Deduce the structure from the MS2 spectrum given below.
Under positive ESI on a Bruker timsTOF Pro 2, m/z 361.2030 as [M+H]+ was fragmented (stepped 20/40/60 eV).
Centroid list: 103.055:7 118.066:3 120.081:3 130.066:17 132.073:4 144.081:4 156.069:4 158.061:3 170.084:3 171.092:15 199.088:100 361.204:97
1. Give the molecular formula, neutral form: C22H24N4O
2. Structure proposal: Cc1cc(C)nn1-c1ccc(C(=O)N2CCN(c3ccccc3)CC2)cc1
